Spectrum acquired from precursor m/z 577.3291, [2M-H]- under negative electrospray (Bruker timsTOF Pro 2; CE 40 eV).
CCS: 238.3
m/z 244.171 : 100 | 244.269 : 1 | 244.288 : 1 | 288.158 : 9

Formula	C17H23NO3
Groups	carboxylic acid; amide; benzene ring
Smiles	CC(CC(=O)NC1CCCCC1)(C(=O)O)c1ccccc1
Name	3-(cyclohexylcarbamoyl)-2-methyl-2-phenylpropanoic acid
